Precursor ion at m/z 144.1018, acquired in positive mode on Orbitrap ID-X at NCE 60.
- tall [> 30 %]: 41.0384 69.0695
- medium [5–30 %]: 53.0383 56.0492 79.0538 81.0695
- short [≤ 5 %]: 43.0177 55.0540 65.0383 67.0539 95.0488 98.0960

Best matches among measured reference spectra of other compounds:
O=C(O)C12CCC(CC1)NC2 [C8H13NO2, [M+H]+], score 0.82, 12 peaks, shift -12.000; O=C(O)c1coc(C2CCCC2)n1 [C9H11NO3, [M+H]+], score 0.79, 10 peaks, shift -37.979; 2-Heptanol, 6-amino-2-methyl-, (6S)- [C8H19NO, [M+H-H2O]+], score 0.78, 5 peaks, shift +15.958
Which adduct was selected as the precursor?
[M+H]+
What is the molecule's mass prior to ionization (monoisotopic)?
143.0946
Empirical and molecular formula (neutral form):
C7H13NO2
Note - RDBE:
2
Report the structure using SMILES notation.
NCC1(C(=O)O)CCCC1
